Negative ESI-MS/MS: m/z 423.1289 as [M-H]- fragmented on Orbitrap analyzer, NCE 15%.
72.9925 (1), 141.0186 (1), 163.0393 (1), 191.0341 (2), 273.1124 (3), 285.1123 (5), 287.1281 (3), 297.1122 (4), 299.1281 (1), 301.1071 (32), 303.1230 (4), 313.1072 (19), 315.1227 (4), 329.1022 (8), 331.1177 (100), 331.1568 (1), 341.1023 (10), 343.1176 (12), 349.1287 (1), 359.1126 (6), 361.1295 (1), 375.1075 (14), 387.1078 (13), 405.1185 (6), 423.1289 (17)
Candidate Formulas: C13H27ClF2N4O5S (+0.7 ppm), C20H24O10 (-1.8 ppm), C16H21ClN8O4 (-3.0 ppm), C17H24F4N4S2 (-3.9 ppm), C20H20F4N4S (+4.0 ppm); 120 CHNOPSFCl formulas within 5 ppm
Formula: C20H24O10
Fragments: 387.1078 C20H19O8-; 375.1075 C19H19O8-; 331.1177 C18H19O6-; 313.1072 C18H17O5-; 301.1071 C17H17O5-
Class: Lipids and lipid-like molecules > Prenol lipids
Np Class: Terpenoids / Triterpenoids
Groups: lactone, ketone, alcohol, epoxide
Smiles: CC1=CC(=O)C(O)C2(C)C1CC1OC(=O)C(O)C3(O)C4(CO4)C(O)C4(O)OCC13C42
Name: Pasakbumin b
Main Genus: Eurycoma
